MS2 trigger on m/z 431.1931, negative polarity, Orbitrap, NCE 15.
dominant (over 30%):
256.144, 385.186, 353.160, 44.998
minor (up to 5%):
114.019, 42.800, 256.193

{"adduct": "[M+HCOO]-", "formula": "C20H26N4O4", "fragments": "44.998 CHO2-", "smiles": "COC(=O)C(C)NC(=O)N1CCN(C(=O)CCc2c[nH]c3ccccc23)CC1", "name": "(S)-methyl 2-(4-(3-(1H-indol-3-yl)propanoyl)piperazine-1-carboxamido)propanoate"}
